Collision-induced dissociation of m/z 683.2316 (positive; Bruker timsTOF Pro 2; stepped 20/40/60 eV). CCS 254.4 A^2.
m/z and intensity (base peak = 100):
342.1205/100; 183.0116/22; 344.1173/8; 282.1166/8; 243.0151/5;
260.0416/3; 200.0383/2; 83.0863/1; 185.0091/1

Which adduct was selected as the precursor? [2M+H]+
Formula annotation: C16H23NO3S2
Identify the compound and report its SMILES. CCC1(CC)CN(C(=O)c2ccc(S(C)(=O)=O)cc2)CCS1
